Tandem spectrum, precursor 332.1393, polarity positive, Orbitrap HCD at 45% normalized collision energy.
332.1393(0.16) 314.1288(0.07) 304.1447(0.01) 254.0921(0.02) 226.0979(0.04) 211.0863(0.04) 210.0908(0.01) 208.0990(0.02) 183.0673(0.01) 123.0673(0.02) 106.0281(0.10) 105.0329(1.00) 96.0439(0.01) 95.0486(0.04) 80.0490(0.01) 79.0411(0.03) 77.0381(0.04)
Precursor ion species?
[M+H]+
Neutral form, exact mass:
331.1321
Candidate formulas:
C20H17N3O2 (-0.2 ppm), C13H22F4NO2P (-1.2 ppm), C17H21ClF3N (+1.7 ppm), C13H14FN9O (+4.5 ppm); 27 CHNOPSFCl formulas within 5 ppm
Suggest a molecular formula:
C20H17N3O2
Main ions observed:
314.1288 C20H16N3O+, 106.0281 C6H4NO+, 105.0329 C7H5O+
Loss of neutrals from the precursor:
H2O (water) to 314.1288
Which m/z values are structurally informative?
105.0329 = benzoyl, 77.0381 = phenyl
Substructures:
amide; benzene ring; pyridine
What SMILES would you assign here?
Cc1cc(NC(=O)c2ccncc2)ccc1NC(=O)c1ccccc1
